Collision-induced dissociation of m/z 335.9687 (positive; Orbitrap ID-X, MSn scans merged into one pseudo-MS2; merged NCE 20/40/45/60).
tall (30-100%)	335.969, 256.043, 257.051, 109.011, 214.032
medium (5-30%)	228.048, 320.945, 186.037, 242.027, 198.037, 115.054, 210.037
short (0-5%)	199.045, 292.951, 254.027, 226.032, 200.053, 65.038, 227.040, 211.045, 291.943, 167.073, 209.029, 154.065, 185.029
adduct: [M+H]+
formula: C14H10BrNO2S
smiles: COc1cc(-c2nc3ccccc3s2)cc(Br)c1O
